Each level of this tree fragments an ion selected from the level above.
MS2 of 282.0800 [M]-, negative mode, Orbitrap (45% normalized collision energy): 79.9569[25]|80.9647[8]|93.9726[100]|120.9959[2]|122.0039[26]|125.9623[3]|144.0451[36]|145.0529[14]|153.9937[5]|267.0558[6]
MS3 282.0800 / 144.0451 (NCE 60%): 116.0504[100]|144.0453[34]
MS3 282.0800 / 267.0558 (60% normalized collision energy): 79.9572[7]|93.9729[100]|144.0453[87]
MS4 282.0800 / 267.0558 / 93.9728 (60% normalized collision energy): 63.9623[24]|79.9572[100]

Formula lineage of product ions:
C13H16NO4S-, minus C4H10O3S gives C9H6NO-
C13H16NO4S-, minus CH3 gives C12H13NO4S-, minus C11H11NO gives CH2O3S-
formula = C13H16NO4S+
smiles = COc1ccc2c(ccc[n+]2CCCS(=O)(=O)O)c1
name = 3-(6-methoxyquinolin-1-ium-1-yl)propane-1-sulfonic acid
